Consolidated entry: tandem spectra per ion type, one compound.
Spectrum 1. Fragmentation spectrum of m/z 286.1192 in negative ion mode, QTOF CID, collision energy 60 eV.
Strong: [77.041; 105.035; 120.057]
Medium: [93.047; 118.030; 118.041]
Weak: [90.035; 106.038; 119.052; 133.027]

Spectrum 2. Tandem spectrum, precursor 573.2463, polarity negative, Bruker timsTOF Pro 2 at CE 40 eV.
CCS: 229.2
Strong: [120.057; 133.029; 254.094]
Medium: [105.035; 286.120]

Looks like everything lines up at 287.1265 from 286.1192 as [M-H]-; 287.1268 from 573.2463 as [2M-H]- neutral.
- Formula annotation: C15H17N3O3
- Assigned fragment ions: from the [M-H]- precursor, 120.057 C6H6N3-, 118.041 C6H4N3-, 105.035 C7H5O-, 93.047 C5H5N2-, 77.041 C6H5-
- Give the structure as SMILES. COC(C(=O)N1CCc2[nH]ncc2C1)c1ccc(O)cc1
